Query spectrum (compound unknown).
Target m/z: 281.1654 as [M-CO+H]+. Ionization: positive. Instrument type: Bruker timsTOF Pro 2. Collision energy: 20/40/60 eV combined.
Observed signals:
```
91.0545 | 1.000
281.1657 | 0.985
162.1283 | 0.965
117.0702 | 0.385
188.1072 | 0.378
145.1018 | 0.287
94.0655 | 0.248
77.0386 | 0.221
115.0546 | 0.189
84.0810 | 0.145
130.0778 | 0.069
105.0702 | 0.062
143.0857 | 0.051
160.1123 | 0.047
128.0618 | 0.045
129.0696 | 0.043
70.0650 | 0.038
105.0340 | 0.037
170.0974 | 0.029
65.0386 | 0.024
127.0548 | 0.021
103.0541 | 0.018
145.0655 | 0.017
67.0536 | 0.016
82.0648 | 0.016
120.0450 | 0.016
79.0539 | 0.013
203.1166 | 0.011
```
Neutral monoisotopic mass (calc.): 308.1525
Identify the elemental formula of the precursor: C18H21N2O+
Fragmentation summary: 188.1072 C12H14NO+; 162.1283 C11H16N+; 145.1018 C11H13+; 117.0702 C9H9+; 115.0546 C9H7+; 94.0655 C6H8N+; 91.0545 C7H7+; 77.0386 C6H5+
Formula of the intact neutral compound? C19H20N2O2
Calculate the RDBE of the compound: 11
Identify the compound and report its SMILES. O=C(Nc1ccccc1)C(=O)N1CCCCC1c1ccccc1
